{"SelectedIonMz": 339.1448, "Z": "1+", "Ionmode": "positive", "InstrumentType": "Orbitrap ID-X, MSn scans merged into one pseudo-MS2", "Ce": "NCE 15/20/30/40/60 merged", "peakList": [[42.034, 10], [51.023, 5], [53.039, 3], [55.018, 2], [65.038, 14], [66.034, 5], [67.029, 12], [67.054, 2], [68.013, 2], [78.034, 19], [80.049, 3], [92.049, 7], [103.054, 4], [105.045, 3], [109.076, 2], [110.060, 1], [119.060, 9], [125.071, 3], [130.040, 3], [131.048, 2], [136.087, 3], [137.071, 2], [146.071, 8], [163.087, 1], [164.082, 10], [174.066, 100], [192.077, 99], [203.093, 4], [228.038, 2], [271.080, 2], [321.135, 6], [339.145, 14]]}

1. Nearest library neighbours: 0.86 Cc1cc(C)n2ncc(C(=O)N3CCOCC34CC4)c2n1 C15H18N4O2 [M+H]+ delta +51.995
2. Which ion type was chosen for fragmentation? [M+H]+
3. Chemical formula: C18H18N4O3
4. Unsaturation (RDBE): 12
5. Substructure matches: carboxylic acid, amide, benzene ring, pyrazole, pyrimidine
6. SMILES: Cc1cc(C)n2ncc(C(=O)NCC(C(=O)O)c3ccccc3)c2n1
